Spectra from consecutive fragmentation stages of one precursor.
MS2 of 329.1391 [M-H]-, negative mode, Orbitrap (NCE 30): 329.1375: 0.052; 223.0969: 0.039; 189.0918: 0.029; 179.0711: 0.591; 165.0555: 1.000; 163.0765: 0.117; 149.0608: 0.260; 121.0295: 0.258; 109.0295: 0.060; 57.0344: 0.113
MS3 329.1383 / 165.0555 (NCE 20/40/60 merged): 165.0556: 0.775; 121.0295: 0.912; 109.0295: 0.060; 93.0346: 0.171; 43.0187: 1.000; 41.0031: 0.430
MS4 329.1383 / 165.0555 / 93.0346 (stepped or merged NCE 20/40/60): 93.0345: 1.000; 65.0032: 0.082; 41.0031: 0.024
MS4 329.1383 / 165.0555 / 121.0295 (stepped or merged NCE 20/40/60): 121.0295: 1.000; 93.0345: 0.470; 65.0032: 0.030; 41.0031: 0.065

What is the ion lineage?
C19H21O5-, minus C10H12O2 gives C9H9O3-, minus C3H4O2 gives C6H5O-
C19H21O5-, minus C10H12O2 gives C9H9O3-, minus C2H4O gives C7H5O2-
FORMULA	C19H22O5
NP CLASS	Shikimates and Phenylpropanoids / Diarylheptanoids
NAME	(5S)-7-(3,4-dihydroxyphenyl)-5-hydroxy-1-(4-hydroxyphenyl)heptan-3-one
SMILES	O=C(CCc1ccc(O)cc1)CC(O)CCc1ccc(O)c(O)c1
